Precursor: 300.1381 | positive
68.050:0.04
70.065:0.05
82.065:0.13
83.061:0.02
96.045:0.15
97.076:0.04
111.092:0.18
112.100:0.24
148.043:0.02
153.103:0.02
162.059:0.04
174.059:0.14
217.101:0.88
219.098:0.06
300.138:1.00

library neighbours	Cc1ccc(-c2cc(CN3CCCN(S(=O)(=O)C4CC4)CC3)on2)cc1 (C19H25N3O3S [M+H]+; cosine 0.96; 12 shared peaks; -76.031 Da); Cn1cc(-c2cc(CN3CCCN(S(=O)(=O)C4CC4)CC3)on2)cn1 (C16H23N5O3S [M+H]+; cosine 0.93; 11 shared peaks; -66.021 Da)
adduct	[M+H]+
candidate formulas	C13H21N3O3S (+1.5 ppm), C18H18FNO2 (-4.5 ppm), C10H25N3O3S2 (-9.7 ppm); 31 CHNOPSFCl formulas within 10 ppm
formula	C13H21N3O3S
fragments	217.101 C9H17N2O2S+, 112.100 C6H12N2+, 111.092 C6H11N2+
rdbe	5
smiles	Cc1cc(CN2CCCN(S(=O)(=O)C3CC3)CC2)on1
name	1-(cyclopropanesulfonyl)-4-[(3-methyl-1,2-oxazol-5-yl)methyl]-1,4-diazepane
instrument	Bruker timsTOF Pro 2
collision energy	20/40/60 eV combined
ccs	165.7
